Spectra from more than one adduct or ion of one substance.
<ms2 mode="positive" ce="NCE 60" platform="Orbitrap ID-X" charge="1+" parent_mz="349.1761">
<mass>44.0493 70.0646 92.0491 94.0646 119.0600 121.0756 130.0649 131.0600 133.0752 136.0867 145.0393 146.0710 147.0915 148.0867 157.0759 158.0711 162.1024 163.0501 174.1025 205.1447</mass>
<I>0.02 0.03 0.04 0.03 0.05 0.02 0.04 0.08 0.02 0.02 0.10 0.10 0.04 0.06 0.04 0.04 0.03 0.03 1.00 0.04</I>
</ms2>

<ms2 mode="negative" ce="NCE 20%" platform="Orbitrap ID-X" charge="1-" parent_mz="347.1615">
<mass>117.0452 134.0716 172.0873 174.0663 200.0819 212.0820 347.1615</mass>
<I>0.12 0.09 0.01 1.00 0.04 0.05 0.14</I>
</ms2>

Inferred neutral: 348.1688 from 349.1761 as [M+H]+; 348.1688 from 347.1615 as [M-H]-
Question: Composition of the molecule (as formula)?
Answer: C19H20N6O
Question: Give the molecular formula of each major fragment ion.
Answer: from the [M+H]+ precursor, 174.1025 C10H12N3+; 148.0867 C8H10N3+; 146.0710 C8H8N3+; 145.0393 C8H5N2O+; 131.0600 C8H7N2+
Question: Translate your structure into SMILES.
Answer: CN(C(=O)c1n[nH]c2ccccc12)C1CN(c2cc3c(nn2)CCC3)C1
Question: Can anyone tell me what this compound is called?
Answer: N-(1-{5H,6H,7H-cyclopenta[c]pyridazin-3-yl}azetidin-3-yl)-N-methyl-1H-indazole-3-carboxamide
